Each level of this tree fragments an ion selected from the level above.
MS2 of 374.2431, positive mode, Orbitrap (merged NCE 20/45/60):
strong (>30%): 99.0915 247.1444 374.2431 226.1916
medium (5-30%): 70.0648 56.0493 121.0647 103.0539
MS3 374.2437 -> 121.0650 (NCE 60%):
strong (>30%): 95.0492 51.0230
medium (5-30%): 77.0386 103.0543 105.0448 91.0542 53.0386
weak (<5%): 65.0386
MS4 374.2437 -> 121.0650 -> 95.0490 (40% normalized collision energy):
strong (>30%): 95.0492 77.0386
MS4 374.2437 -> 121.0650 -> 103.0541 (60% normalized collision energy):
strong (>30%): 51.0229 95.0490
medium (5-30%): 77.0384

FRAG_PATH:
C21H32N3O3+ -(C13H23N3O2)-> C8H9O+ -(C2H2)-> C6H7O+
C21H32N3O3+ -(C13H23N3O2)-> C8H9O+ -(H2O)-> C8H7+
ADDUCT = [M+H]+
FORMULA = C21H31N3O3
SMILES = O=C(CN1CCN(C(=O)C(O)Cc2ccccc2)CC1)N1CCCCCC1
